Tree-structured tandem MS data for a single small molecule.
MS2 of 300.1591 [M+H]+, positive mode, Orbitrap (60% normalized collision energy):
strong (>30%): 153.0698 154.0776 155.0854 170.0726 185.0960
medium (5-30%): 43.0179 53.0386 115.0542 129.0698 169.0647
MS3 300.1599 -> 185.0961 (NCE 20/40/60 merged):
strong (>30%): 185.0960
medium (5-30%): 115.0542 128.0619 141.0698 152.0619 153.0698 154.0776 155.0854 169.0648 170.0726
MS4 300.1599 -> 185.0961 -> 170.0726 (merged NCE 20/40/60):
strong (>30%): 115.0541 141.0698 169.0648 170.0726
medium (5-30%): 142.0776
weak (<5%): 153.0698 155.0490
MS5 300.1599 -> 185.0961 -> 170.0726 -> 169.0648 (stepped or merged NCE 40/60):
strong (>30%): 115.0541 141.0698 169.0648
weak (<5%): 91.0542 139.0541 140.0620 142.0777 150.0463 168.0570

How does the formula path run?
C18H22NO3+ -(C5H9NO2)-> C13H13O+ -(CH3)-> C12H10O+ -(H)-> C12H9O+
1. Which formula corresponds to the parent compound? C18H21NO3
2. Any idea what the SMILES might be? COc1ccc2ccccc2c1CCNC(=O)C1CC(O)C1
